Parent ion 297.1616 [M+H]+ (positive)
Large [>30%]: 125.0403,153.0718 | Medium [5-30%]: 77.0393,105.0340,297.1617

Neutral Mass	296.1536
Formula	C15H21FN2O3
Smiles	c1cc(CN2CCCC(O)(C(N)=O)C2)cc(F)c1OCC
Instrument	Bruker timsTOF Pro 2
Collision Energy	20/40/60 eV combined
Ccs	173.0
